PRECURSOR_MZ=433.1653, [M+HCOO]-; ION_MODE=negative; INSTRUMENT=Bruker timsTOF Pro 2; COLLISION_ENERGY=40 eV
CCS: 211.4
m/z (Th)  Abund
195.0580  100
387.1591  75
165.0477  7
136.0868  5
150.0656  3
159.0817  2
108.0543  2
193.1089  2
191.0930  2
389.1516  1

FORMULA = C20H25ClN4O2
GROUPS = amide, benzene ring, aryl chloride
SMILES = Cc1nnc2n1CC(C(=O)NCC1(c3cccc(Cl)c3)CCOCC1)CC2
